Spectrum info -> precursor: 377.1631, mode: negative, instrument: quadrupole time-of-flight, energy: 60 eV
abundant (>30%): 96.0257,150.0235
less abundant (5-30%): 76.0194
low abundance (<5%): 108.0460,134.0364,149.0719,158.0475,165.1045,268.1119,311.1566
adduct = [M+HCOO]-
neutral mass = 332.1649
formula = C17H21FN4O2
fragments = 150.0235 C7H3FN2O-, 96.0257 C5H3FN-, 76.0194 C5H2N-
smiles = CC(NC(=O)c1cn(C)nc1C1CCOCC1)c1cncc(F)c1
name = N-[(1S)-1-(5-fluoropyridin-3-yl)ethyl]-1-methyl-3-(oxan-4-yl)-1H-pyrazole-4-carboxamide
